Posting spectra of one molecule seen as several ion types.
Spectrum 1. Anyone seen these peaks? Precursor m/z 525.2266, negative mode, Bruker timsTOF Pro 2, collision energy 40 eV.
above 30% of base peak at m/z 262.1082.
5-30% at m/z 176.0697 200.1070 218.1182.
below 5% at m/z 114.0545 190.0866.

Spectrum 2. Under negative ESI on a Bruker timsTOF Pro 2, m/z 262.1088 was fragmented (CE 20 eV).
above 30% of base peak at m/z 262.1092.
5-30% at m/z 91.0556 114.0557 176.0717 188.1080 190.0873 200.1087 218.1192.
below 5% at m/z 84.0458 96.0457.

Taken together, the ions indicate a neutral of 263.1169 from 525.2266 as [2M-H]-; 263.1161 from 262.1088 as [M-H]-.
- What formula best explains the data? C14H17NO4
- What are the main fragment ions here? from the [2M-H]- precursor, 262.1082 C14H16NO4-; 218.1182 C13H16NO2-; 200.1070 C13H14NO-; 190.0866 C11H12NO2-
- Structure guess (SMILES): O=C(O)c1cccc(CCNC(=O)C2CCCO2)c1
